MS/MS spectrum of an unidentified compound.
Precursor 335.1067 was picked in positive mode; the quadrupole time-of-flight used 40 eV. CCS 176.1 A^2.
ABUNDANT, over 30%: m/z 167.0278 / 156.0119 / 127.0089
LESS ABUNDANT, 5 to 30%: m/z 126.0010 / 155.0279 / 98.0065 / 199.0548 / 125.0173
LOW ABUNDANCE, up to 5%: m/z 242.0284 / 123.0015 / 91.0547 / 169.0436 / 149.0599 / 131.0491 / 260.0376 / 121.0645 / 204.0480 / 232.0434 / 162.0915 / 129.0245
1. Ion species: [M+H]+
2. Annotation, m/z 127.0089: C5H5NOS+
3. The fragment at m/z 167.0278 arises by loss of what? C9H12O3
4. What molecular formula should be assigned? C16H18N2O4S
5. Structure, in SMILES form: COCc1nc(C(=O)N2CCOc3ccccc3C2CO)cs1
